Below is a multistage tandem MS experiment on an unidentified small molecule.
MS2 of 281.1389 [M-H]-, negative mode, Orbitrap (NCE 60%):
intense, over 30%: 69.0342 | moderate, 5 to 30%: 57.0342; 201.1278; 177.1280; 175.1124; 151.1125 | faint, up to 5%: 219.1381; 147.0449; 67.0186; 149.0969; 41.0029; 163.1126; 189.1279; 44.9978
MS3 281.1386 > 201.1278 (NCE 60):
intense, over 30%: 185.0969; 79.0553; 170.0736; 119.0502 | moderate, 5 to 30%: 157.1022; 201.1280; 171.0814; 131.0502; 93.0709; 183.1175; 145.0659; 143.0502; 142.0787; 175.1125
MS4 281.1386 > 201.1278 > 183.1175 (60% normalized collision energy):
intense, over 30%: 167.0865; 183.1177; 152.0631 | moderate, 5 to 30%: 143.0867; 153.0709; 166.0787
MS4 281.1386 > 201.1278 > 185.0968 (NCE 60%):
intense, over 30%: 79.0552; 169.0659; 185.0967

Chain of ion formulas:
C15H21O5- -(CH4O4)-> C14H17O- -(H2O)-> C14H15-
C15H21O5- -(CH4O4)-> C14H17O- -(CH4)-> C13H13O-
Q: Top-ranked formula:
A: C15H22O5
Q: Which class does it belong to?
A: Terpene lactones
Q: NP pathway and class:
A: Terpenoids / Sesquiterpenoids
Q: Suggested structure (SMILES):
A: CC1(C)CC2C(O)C3=C(CC(C)(O)C2C1)C(=O)OC3O
Q: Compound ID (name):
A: Lactarolide a
